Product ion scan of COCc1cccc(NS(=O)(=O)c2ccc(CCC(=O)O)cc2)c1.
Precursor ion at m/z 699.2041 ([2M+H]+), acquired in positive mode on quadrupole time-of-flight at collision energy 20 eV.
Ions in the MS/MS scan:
106.0656 16
137.0846 5
318.0797 31
350.1063 100
Collision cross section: 239.4
